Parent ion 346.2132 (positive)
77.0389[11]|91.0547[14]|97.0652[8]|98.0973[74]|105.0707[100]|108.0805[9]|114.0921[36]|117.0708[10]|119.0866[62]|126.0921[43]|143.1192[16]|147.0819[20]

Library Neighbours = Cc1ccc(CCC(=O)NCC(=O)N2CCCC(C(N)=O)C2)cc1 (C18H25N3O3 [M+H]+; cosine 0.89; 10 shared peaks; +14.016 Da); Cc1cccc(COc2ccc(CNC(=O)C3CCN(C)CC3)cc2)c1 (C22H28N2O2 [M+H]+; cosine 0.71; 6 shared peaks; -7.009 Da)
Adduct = [M+H]+
Neutral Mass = 345.2052
Formula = C19H27N3O3
Fragments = 147.0819 C10H11O+, 143.1192 C7H15N2O+, 126.0921 C7H12NO+, 119.0866 C9H11+, 114.0921 C6H12NO+, 105.0707 C8H9+, 98.0973 C6H12N+, 91.0547 C7H7+
Diagnostic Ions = 91.0547 = benzyl/tropylium; 77.0389 = phenyl
Smiles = Cc1ccc(CCC(=O)NCC(=O)N2CC(C(N)=O)CCC2C)cc1
Instrument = Bruker timsTOF Pro 2
Collision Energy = 60 eV
Ccs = 177.2
